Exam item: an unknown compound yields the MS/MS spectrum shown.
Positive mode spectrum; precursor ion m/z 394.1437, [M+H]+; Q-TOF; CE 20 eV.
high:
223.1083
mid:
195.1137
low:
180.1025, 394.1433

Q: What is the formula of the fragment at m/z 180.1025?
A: C10H14NO2+
Q: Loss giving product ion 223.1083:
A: C7H9NO2S
Q: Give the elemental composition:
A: C18H23N3O5S
Q: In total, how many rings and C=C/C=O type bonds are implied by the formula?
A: 9
Q: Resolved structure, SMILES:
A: CS(=O)(=O)c1cccc(NC(=O)CCCN2C(=O)NC3(CCCC3)C2=O)c1
Q: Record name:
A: 4-{2,4-dioxo-1,3-diazaspiro[4.4]nonan-3-yl}-N-(3-methanesulfonylphenyl)butanamide
